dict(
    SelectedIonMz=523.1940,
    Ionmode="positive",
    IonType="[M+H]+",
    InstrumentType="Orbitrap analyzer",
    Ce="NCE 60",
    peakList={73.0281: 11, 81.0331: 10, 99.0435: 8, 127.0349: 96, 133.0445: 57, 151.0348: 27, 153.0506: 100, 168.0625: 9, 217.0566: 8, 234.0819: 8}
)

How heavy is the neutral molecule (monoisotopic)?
522.1861
What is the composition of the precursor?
C23H29F2N6O4S+
Main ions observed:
153.0506 C9H7F2+, 133.0445 C9H6F+, 127.0349 C7H5F2+
Determine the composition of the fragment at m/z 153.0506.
C9H7F2+
Fragment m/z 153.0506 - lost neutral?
C14H22N6O4S
Formula:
C23H28F2N6O4S
Double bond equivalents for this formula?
12
Compound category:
Organoheterocyclic compounds / Triazolopyrimidines
Functional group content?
alcohol, aniline nitrogen, thioether, benzene ring, pyrimidine, aryl fluoride
Can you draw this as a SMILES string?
CCCSc1nc(NC2CC2c2ccc(F)c(F)c2)c2nnn(C3CC(OCCO)C(O)C3O)c2n1
What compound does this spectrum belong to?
Ticagrelor
